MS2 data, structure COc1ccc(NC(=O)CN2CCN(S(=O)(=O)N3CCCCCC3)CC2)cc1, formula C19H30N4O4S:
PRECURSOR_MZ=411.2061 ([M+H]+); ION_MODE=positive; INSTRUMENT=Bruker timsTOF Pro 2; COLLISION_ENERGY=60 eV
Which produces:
99.0920:100 97.0763:43 163.0540:42 85.0764:23 136.0760:19 162.0551:18 112.1124:16 70.0654:16
Collision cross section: 205.7
